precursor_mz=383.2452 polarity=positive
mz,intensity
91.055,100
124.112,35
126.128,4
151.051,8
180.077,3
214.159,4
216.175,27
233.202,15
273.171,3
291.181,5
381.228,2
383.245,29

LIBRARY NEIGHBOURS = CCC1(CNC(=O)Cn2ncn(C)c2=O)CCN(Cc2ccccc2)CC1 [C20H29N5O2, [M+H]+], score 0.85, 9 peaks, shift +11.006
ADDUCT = [M+H]+
CANDIDATE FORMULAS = C22H30N4O2 (+2.7 ppm), C19H34N4O2S (-6.1 ppm), C17H28F2N8 (-6.7 ppm), C16H35ClN4O4 (+8.5 ppm), C20H29F3N4 (+9.1 ppm); 42 CHNOPSFCl formulas within 10 ppm
FORMULA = C22H30N4O2
FRAGMENTS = 233.202 C15H25N2+; 216.175 C15H22N+; 151.051 C7H7N2O2+; 124.112 C8H14N+; 91.055 C7H7+
DIAGNOSTIC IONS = 91.055 = benzyl/tropylium
SMILES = CCC1(CNC(=O)c2c(C)c(C)n[nH]c2=O)CCN(Cc2ccccc2)CC1
NAME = N-[(1-benzyl-4-ethylpiperidin-4-yl)methyl]-5,6-dimethyl-3-oxo-2,3-dihydropyridazine-4-carboxamide
INSTRUMENT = Bruker timsTOF Pro 2
COLLISION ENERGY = 40 eV
CCS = 198.6
